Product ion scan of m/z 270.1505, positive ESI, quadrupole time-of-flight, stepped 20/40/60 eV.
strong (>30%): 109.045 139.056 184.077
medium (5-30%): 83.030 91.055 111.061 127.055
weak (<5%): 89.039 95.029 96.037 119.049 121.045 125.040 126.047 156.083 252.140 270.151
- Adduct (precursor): [M+H]+
- Which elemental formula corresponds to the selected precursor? C14H21FNO3+
- Identify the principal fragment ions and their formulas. 184.077 C9H11FNO2+; 156.083 C8H11FNO+; 139.056 C8H8FO+; 127.055 C7H8FO+; 111.061 C7H8F+; 109.045 C7H6F+; 95.029 C6H4F+; 83.030 C5H4F+
- Note: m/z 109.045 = C7H6F+
- Write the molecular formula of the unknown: C14H20FNO3
- Name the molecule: 2-(2-fluoro-5-methylphenoxy)-N-(1-hydroxy-2-methylbutan-2-yl)acetamide
- SMILES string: CCC(C)(CO)NC(=O)COc1cc(C)ccc1F
